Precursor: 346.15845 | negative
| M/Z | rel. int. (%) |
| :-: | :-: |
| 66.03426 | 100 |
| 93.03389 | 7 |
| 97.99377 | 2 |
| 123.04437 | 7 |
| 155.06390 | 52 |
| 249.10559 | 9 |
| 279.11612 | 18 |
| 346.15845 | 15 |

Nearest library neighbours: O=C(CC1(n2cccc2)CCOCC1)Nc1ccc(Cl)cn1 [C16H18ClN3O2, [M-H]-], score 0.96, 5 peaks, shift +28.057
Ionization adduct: [M-H]-
Candidate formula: C18H25N3O2S
Can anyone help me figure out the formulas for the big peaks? 279.11612 C14H19N2O2S-, 249.10559 C13H17N2OS-, 66.03426 C4H4N-
Structure, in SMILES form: C1COCCC1(CC(=O)Nc1nc(C(C)(C)C)cs1)n1cccc1
Instrument: Orbitrap ID-X
Energy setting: 45% (normalized)
